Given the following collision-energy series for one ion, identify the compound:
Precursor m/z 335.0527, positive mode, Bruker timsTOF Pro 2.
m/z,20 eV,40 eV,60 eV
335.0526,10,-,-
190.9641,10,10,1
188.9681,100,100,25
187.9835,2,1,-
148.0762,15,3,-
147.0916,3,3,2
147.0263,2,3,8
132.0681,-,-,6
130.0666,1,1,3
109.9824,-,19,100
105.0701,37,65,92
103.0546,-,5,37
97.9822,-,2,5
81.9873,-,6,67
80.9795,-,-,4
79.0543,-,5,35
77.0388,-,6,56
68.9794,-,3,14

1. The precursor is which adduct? [M+H]+
2. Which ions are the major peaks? 105.0701 C8H9+; 103.0546 C8H7+; 81.9873 C4H2S+; 79.0543 C6H7+; 77.0388 C6H5+
3. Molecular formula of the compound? C15H14N2O3S2
4. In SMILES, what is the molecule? Cc1ccccc1Cc1noc(-c2csc(S(C)(=O)=O)c2)n1
